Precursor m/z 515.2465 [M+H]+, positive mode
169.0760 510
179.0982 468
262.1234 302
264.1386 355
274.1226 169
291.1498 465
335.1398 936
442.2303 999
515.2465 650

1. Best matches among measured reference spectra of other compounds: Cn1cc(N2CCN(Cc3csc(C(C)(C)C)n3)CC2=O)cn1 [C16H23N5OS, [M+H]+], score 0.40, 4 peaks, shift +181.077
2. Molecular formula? C30H31FN4O3
3. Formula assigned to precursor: C30H32FN4O3+
4. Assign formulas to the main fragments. 442.2303 C28H29FN3O+; 335.1398 C20H19N2O3+; 169.0760 C11H9N2+
5. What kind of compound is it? Alkaloids and derivatives > Harmala alkaloids
6. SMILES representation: COc1ccc(C2NC(C(=O)O)Cc3c2[nH]c2ccccc32)cc1CN1CCN(c2ccccc2F)CC1
7. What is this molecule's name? trans-Ned 19
8. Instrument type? Orbitrap ID-X
9. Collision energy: NCE 20%
